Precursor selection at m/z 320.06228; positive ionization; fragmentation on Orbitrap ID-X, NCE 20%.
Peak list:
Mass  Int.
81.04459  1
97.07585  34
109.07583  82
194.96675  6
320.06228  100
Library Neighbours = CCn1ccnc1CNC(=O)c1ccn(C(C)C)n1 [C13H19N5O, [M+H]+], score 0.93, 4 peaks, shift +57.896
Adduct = [M+H]+
Candidate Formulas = C10H17ClF2NO4P (-0.5 ppm), C9H13ClF3N3O4 (+1.1 ppm), C15H14ClN3OS (+1.2 ppm); 35 CHNOPSFCl formulas within 5 ppm
Formula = C15H14ClN3OS
Groups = amide; benzene ring; thiophene; pyrazole; aryl chloride
Smiles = CCn1cc(CNC(=O)c2sc3ccccc3c2Cl)cn1
